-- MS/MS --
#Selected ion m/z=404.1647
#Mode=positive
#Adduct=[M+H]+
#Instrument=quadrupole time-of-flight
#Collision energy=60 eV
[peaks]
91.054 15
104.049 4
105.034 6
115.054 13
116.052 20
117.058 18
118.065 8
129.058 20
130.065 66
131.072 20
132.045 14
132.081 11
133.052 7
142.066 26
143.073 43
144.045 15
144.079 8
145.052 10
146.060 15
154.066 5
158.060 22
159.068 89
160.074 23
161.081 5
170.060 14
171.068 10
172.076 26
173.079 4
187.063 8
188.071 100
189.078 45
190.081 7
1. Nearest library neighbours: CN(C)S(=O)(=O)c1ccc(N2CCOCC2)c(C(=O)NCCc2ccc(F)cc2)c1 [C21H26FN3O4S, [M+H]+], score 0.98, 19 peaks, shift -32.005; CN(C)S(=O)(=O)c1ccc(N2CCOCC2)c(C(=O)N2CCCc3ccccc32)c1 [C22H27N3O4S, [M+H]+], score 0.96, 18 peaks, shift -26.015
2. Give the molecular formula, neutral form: C20H25N3O4S
3. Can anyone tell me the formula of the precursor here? C20H26N3O4S+
4. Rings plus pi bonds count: 10
5. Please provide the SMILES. CN(C)S(=O)(=O)c1ccc(N2CCOCC2)c(C(=O)NCc2ccccc2)c1
